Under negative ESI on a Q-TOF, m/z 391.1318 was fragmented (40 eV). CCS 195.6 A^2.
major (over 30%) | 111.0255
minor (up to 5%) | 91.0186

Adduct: [M+HCOO]-
Formula: C18H19FN2O4
Fragments: 111.0255 C6H4FO-, 91.0186 C6H3O-
Smiles: O=C(NCCOc1cccc(F)c1)C1CC(=O)N(Cc2ccco2)C1
